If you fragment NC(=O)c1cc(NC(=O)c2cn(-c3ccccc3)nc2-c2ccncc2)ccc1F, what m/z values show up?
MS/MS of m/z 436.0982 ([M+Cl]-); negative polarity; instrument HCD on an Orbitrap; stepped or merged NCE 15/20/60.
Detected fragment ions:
above 30% of base peak:
400.121 [C22H15FN5O2-] / 116.050
5-30%:
220.087
